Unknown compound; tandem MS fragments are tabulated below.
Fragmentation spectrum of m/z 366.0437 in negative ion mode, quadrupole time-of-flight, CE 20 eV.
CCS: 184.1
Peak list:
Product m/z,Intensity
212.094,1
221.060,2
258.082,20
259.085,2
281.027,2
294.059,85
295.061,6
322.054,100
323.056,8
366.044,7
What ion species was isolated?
[M-H]-
Proposed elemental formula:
C14H14ClN5O3S
Give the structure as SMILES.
O=C(O)c1csc(CNC(=O)c2nc(N3CCCC3)ncc2Cl)n1
